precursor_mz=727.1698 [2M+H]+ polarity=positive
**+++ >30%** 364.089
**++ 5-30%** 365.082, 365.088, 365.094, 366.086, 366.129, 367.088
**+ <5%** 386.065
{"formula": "C17H18ClN3O2S", "instrument": "Bruker timsTOF Pro 2", "collision_energy": "40 eV", "ccs": "251.6"}
